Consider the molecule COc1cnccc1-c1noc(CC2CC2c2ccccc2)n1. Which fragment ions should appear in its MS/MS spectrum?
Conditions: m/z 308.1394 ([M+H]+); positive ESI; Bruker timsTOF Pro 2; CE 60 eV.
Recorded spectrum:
```text
78.0345[6.1%] (C5H4N+)
80.0375[2.9%] (C4H4N2+)
80.0500[10.6%] (C5H6N+)
91.0546[10.1%] (C7H7+)
92.0374[13.0%] (C5H4N2+)
93.0449[24.2%] (C5H5N2+)
94.0292[9.1%] (C5H4NO+)
95.0368[5.6%] (C5H5NO+)
107.0482[7.5%]
107.0608[9.2%] (C6H7N2+)
108.0452[6.7%] (C6H6NO+)
115.0546[5.0%] (C9H7+)
116.0618[3.4%] (C9H8+)
120.0447[100.0%]
121.0400[32.9%] (C6H5N2O+)
135.0432[10.2%]
135.0556[43.2%]
136.0272[3.4%]
136.0545[6.3%]
151.0505[13.1%]
```
Ion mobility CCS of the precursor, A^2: 181.3
